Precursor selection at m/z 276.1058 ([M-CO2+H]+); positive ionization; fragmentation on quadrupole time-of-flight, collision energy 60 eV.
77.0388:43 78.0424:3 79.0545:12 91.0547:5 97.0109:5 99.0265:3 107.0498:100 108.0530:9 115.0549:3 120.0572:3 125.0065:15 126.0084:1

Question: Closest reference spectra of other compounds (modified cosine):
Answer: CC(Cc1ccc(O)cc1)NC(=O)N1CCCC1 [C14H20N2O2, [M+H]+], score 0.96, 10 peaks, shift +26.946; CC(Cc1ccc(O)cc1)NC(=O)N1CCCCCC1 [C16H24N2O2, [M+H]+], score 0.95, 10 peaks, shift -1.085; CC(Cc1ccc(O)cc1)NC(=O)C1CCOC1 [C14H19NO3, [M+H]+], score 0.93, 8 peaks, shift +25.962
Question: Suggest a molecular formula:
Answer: C16H17NO4S
Question: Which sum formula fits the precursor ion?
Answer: C15H18NO2S+
Question: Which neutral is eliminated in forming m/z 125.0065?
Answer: C9H13NO
Question: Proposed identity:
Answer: N-(1-phenylethyl)-2,3-dihydro-1,4-benzodioxine-6-sulfonamide
Question: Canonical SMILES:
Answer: CC(NS(=O)(=O)c1ccc2c(c1)OCCO2)c1ccccc1
